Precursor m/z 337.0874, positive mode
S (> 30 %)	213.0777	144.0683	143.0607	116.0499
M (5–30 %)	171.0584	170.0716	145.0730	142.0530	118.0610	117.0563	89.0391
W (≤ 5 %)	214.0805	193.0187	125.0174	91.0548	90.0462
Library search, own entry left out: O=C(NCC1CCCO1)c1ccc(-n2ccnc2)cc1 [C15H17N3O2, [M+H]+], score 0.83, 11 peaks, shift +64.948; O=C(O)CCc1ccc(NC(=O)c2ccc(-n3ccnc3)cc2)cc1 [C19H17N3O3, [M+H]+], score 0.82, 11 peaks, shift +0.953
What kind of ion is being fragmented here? [M+H]+
If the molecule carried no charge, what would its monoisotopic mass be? 336.0793
Elemental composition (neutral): C16H12N6OS
Report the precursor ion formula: C16H13N6OS+
Peak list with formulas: 193.0187 C7H5N4OS+, 170.0716 C10H8N3+, 144.0683 C9H8N2+, 143.0607 C9H7N2+, 142.0530 C9H6N2+, 89.0391 C7H5+
Best-matching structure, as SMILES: O=C(Nc1nnc(-c2cccs2)[nH]1)c1cccc(-n2ccnc2)c1
What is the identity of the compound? 3-(1H-imidazol-1-yl)-N-[5-(thiophen-2-yl)-4H-1,2,4-triazol-3-yl]benzamide
Instrument: Bruker timsTOF Pro 2
Which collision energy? 60 eV
Collision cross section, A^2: 189.4
